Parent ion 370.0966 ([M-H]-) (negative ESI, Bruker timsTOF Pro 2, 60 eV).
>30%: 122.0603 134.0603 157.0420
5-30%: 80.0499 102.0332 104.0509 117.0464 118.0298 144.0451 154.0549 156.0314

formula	C19H18ClN3O3
smiles	Cc1cc(C)c(CNC(=O)c2c(-c3ccccc3Cl)noc2C)c(=O)[nH]1
